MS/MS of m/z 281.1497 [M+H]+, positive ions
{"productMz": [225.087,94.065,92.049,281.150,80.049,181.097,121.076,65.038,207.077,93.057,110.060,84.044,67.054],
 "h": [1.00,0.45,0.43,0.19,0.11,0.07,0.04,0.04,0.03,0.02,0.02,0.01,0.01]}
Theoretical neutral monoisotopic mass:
280.1423
Formula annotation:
C14H20N2O4
Write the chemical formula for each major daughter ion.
225.087 C10H13N2O4+; 181.097 C9H13N2O2+; 94.065 C6H8N+; 92.049 C6H6N+; 80.049 C5H6N+
What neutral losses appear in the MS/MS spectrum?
C4H8 (butene) to 225.087, C5H8O2 (a Boc group, as isobutene + CO2) to 181.097
Calculate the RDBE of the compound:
6
Which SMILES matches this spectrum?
CC(C)(C)OC(=O)N(CCC(=O)O)Cc1cccnc1
Instrument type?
Orbitrap ID-X
Energy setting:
NCE 15/20/30/60 merged
